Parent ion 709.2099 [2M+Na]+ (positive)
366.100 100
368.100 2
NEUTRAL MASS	343.1103
FORMULA	C16H17N5O2S
INSTRUMENT	Bruker timsTOF Pro 2
COLLISION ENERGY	40 eV
CCS	245.1
